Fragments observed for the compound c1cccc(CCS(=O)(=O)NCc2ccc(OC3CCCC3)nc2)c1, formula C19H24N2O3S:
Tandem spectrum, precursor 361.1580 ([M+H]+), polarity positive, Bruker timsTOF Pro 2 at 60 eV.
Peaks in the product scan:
ABUNDANT (30-100%): 95.0374	108.0451	123.0559	125.0719 | LESS ABUNDANT (5-30%): 77.0268	78.0344	80.0502	105.0455	105.0707	106.0530	107.0609 | LOW ABUNDANCE (0-5%): 77.0394	79.0554	103.0548	171.0231
